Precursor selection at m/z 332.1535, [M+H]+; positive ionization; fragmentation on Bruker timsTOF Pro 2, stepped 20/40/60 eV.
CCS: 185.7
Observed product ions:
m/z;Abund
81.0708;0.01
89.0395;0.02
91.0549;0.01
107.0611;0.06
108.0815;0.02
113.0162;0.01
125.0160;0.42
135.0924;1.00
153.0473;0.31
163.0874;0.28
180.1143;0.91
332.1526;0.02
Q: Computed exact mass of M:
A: 331.1451
Q: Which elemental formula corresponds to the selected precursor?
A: C18H23ClN3O+
Q: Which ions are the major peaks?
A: 163.0874 C9H11N2O+; 153.0473 C9H10Cl+; 135.0924 C8H11N2+; 125.0160 C7H6Cl+; 107.0611 C6H7N2+
Q: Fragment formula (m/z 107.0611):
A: C6H7N2+
Q: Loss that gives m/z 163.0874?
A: C9H12ClN
Q: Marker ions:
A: 125.0160 = chlorobenzyl
Q: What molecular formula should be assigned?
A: C18H22ClN3O
Q: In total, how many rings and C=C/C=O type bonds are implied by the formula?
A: 9
Q: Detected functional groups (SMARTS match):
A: amide; benzene ring; pyrazole; aryl chloride
Q: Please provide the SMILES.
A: C(C(=O)NC(C)(C)c1cccc(Cl)c1)c1n[nH]c2c1CCCC2
